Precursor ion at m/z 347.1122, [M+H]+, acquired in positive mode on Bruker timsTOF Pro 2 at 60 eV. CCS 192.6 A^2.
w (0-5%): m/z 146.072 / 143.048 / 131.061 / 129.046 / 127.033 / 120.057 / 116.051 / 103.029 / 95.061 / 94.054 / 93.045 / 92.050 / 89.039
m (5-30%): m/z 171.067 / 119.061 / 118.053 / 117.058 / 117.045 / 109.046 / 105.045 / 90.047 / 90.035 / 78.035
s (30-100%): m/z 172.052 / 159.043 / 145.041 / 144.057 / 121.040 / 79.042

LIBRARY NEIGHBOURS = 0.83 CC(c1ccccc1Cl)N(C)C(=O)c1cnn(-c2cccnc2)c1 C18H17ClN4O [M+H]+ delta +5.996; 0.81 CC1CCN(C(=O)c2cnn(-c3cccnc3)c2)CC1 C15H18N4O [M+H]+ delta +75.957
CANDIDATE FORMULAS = C17H13F3N4O (+2.2 ppm), C15H18F3N2O2P (-2.5 ppm), C9H17F3N6O3S (+4.1 ppm); 90 CHNOPSFCl formulas within 10 ppm
FORMULA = C17H13F3N4O
RDBE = 12
GROUPS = amide, benzene ring, pyridine, pyrazole, trifluoromethyl
SMILES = O=C(NCc1cccc(C(F)(F)F)c1)c1cnn(-c2cccnc2)c1
